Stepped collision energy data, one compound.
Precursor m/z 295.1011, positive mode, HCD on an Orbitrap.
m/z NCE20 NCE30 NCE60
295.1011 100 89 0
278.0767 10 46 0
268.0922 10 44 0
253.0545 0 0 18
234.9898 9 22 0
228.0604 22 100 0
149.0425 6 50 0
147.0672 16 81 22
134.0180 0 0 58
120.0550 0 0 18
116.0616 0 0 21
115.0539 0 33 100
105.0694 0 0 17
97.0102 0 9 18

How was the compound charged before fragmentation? [M+H-H2O]+
Key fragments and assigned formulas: 278.0767 C16H12N3S+, 253.0545 C13H9N4S+, 149.0425 C9H9S+, 147.0672 C7H7N4+, 134.0180 C8H6S+, 97.0102 C5H5S+
Elemental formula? C16H16N4OS
Annotated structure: OC(CNc1ncnc2ncccc12)(c1cccs1)C1CC1
